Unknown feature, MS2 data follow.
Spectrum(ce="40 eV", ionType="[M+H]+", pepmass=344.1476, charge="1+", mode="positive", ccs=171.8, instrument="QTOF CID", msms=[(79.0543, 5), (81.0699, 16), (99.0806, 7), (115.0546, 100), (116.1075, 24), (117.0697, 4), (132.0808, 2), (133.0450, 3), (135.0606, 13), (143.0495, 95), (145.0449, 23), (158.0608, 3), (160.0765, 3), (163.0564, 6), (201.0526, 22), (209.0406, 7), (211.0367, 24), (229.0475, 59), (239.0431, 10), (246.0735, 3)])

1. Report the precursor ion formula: C17H21F3NO3+
2. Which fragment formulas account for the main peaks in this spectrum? 229.0475 C11H8F3O2+, 211.0367 C11H6F3O+, 209.0406 C11H7F2O2+, 201.0526 C10H8F3O+, 143.0495 C10H7O+, 116.1075 C6H14NO+, 115.0546 C9H7+, 81.0699 C6H9+
3. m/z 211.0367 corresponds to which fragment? C11H6F3O+
4. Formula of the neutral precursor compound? C17H20F3NO3
5. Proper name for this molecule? N-[(oxan-2-yl)methyl]-2-[2-(trifluoromethoxy)phenyl]cyclopropane-1-carboxamide
6. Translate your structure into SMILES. O=C(NCC1CCCCO1)C1CC1c1ccccc1OC(F)(F)F
